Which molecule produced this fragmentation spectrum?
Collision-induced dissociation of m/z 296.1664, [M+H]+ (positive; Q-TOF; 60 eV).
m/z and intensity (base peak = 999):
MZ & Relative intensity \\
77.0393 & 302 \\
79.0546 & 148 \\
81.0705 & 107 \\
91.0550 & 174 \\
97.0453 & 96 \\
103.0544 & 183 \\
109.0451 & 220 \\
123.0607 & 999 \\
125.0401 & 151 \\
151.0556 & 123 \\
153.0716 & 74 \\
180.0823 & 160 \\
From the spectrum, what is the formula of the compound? C16H22FNO3. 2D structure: C(O)(CN1CCOc2cccc(F)c2C1)C1(O)CCCC1.
